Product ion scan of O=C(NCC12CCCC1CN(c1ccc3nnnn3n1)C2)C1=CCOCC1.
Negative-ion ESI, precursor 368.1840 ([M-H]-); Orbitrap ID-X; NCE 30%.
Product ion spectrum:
(368.1847,100) (91.0297,77) (188.0588,69) (161.0479,37) (131.0372,33) (126.0557,29) (41.9981,21) (173.1082,18) (98.0608,17) (282.1617,15) (338.1748,15) (83.0497,14) (66.0345,12) (92.0249,12) (78.0218,11) (257.1654,10) (285.1619,8) (158.0482,8) (146.0970,7) (255.1507,7)
